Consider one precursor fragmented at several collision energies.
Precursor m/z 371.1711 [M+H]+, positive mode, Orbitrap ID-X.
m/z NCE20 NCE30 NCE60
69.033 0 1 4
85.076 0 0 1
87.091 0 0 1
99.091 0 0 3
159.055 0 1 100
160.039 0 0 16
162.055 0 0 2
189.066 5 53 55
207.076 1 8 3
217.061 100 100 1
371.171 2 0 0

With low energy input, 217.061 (C11H9N2O3+) is the prominent product ion; with high energy input, 159.055 (C9H7N2O+) is.
Q: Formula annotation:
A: C19H22N4O4
Q: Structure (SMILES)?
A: COc1ccc2c(=O)n(CC(=O)N3CCN(C(=O)C4CC4)CC3)cnc2c1
